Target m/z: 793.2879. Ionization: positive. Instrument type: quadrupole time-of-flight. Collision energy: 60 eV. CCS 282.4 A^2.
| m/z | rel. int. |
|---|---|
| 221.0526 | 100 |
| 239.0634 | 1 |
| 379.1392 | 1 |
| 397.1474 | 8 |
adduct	[2M+H]+
formula	C21H18F2N4O2
